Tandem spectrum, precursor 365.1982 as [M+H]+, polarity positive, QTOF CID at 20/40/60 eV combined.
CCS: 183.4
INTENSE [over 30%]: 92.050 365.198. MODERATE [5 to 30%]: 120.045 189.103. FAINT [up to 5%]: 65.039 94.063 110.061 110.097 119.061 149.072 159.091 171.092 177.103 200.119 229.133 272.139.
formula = C21H24N4O2
smiles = n1c(C)cccc1C(=O)N(C1CC1)C1CCN(C(=O)c2cccc(C)n2)C1
